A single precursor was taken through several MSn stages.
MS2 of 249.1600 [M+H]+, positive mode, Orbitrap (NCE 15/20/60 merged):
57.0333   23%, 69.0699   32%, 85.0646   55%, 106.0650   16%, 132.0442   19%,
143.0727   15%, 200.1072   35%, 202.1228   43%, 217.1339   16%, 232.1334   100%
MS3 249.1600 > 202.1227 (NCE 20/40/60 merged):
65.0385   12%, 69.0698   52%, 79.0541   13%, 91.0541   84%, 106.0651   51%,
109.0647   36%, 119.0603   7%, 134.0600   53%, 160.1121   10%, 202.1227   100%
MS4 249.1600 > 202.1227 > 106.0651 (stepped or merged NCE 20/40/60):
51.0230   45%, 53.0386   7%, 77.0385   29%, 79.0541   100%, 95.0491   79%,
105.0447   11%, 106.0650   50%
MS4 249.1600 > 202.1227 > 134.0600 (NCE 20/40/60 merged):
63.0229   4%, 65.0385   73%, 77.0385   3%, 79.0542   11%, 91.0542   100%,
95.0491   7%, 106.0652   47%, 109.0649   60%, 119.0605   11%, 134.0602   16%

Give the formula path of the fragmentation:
C14H21N2O2+ -(CH5NO)-> C13H16NO+ -(C6H8O)-> C7H8N+
C14H21N2O2+ -(CH5NO)-> C13H16NO+ -(C5H8)-> C8H8NO+
FORMULA	C14H20N2O2
SMILES	COC1(CC(=O)Nc2cccc(CN)c2)CCC1
